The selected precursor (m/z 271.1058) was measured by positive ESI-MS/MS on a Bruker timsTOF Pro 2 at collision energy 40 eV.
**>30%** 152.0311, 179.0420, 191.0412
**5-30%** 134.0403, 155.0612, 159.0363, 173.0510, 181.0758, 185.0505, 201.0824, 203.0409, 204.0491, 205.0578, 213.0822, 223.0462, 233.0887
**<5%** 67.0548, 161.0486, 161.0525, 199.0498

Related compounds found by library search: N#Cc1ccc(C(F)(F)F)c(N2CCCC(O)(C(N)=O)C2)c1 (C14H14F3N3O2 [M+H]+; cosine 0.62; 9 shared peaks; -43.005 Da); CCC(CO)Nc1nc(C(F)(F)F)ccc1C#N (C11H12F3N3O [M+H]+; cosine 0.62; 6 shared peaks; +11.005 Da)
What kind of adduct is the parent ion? [M+H]+
Formula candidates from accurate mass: C8H19FN4OS2 (+0.3 ppm), C13H13F3N2O (+1.9 ppm), C15H14N2O3 (-7.1 ppm); 28 CHNOPSFCl formulas within 10 ppm
Formula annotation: C13H13F3N2O
Assign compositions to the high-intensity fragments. 233.0887 C13H11F2N2+, 213.0822 C13H10FN2+, 204.0491 C11H6F2N2+, 191.0412 C10H5F2N2+, 185.0505 C11H6FN2+, 179.0420 C9H5F2N2+, 152.0311 C8H4F2N+, 134.0403 C8H5FN+
SMILES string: c1c(C#N)ccc(C(F)(F)F)c1NCC1CCOC1
